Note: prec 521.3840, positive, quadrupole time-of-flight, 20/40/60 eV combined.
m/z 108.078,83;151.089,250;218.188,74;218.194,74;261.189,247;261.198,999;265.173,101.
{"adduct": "[2M+H]+", "neutral_mass": "260.1889", "formula": "C16H24N2O", "smiles": "c1(C)ccc(C(N)=O)cc1NCCCC1CCCC1", "name": "3-[(3-cyclopentylpropyl)amino]-4-methylbenzamide"}
